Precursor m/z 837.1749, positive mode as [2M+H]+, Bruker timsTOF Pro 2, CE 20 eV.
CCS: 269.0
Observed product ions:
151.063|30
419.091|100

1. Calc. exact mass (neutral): 418.0835
2. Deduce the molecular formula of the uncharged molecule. C19H18N2O7S
3. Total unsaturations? 12
